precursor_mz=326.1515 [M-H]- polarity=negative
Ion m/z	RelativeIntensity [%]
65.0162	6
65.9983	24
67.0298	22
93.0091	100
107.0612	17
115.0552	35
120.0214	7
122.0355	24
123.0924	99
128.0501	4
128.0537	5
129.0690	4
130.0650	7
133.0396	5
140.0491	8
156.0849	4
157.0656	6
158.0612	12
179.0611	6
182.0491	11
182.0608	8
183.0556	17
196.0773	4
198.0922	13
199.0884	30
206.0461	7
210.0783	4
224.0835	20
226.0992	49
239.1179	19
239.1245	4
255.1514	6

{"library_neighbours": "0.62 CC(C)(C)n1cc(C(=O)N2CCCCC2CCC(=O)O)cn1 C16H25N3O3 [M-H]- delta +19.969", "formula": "C18H21N3O3", "fragments": "226.0992 C13H12N3O-; 123.0924 C7H11N2-; 93.0091 C4HN2O-", "smiles": "c1ccc2c(c1)CC(C(=O)O)N(C(=O)c1cnn(C(C)(C)C)c1)C2", "name": "2-(1-tert-butyl-1H-pyrazole-4-carbonyl)-1,2,3,4-tetrahydroisoquinoline-3-carboxylic acid", "instrument": "Bruker timsTOF Pro 2", "collision_energy": "60 eV", "ccs": "185.4"}
